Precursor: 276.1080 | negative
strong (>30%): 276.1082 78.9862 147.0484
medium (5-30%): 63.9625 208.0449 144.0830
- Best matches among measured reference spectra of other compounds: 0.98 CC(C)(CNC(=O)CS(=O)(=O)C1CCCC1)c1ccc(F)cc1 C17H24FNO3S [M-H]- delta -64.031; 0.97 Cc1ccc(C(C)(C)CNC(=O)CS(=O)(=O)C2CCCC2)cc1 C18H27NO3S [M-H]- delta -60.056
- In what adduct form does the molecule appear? [M-H]-
- Which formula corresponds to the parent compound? C12H20FNO3S
- What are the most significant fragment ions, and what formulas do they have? 208.0449 C7H11FNO3S-, 147.0484 C6H11O2S-, 144.0830 C7H11FNO-, 78.9862 CH3O2S-, 63.9625 O2S-
- Predicted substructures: amide; sulfone
- Identify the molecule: 2-(cyclopentanesulfonyl)-N-[(1r,3r)-3-(fluoromethyl)cyclobutyl]acetamide
- Proposed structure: O=C(CS(=O)(=O)C1CCCC1)NC1CC(CF)C1
- Instrument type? Bruker timsTOF Pro 2
- Energy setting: 20/40/60 eV combined
- Collision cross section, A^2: 165.7
